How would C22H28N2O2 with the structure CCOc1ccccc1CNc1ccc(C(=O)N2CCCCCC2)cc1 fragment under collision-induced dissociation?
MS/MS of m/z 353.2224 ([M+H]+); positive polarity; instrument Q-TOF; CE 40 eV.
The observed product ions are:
strong (>30%): 135.081 254.118
medium (5-30%): 91.055 107.050 107.086 126.092
weak (<5%): 83.086 98.097 117.070
CCS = 195.7
